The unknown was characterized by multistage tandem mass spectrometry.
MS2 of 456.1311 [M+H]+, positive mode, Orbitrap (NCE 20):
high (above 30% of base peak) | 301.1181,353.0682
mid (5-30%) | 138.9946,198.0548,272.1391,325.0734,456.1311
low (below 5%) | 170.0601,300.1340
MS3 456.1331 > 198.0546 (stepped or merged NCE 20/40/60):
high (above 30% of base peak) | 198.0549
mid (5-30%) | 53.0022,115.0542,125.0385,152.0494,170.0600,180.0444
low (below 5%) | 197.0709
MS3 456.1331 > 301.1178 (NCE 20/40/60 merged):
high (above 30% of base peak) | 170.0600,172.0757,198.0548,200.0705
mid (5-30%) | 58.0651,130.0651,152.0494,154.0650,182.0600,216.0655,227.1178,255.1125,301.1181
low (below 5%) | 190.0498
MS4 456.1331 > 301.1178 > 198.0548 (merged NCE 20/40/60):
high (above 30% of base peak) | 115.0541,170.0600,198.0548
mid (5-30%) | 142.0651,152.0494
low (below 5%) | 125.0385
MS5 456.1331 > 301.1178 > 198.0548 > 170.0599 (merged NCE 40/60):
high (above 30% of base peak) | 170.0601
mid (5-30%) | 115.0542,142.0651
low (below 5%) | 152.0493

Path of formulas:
C23H23ClN3O5+ -(C11H15ClN2O3)-> C12H8NO2+
C23H23ClN3O5+ -(C7H6ClNO)-> C16H17N2O4+ -(C4H9NO2)-> C12H8NO2+ -(CO)-> C11H8NO+
Formula	C23H22ClN3O5
Smiles	CCC(NC(=O)C(Cc1cc(=O)[nH]c2ccccc12)NC(=O)c1ccc(Cl)cc1)C(=O)O
